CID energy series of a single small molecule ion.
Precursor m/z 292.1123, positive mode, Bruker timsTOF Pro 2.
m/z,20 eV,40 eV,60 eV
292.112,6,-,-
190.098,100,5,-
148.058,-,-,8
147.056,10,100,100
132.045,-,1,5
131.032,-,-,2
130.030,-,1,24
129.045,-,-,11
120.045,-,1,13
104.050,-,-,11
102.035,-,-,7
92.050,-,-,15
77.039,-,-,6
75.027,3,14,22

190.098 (C10H12N3O+) rules the low-energy spectrum, and 147.056 (C8H7N2O+) rules the high-energy one.
{"adduct": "[M+H]+", "fragments": "190.098 C10H12N3O+, 147.056 C8H7N2O+, 130.030 C8H4NO+, 129.045 C8H5N2+, 75.027 C3H7S+", "formula": "C14H17N3O2S", "smiles": "CSC(C)C(=O)N(C)Cc1nc2ccccc2c(=O)[nH]1", "name": "N-methyl-2-(methylsulfanyl)-N-[(4-oxo-3,4-dihydroquinazolin-2-yl)methyl]propanamide"}
